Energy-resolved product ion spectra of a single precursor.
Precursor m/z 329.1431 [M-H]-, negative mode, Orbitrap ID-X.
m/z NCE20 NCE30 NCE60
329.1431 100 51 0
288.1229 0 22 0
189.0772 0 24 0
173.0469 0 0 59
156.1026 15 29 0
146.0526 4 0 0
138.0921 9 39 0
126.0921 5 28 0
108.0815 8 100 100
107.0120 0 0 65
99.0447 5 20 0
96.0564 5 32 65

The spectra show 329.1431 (C14H19F2N4O3-) as the strongest signal at low energy, with 108.0815 (C7H10N-) taking its place at high energy.
Q: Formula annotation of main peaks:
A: 156.1026 C8H14NO2-; 138.0921 C8H12NO-; 126.0921 C7H12NO-; 108.0815 C7H10N-; 99.0447 C5H7O2-; 96.0564 C4H6N3-
Q: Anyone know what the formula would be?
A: C14H20F2N4O3
Q: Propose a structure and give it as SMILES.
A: Cn1ncc(NC(=O)N2CCOC(C3CCCO3)C2)c1C(F)F
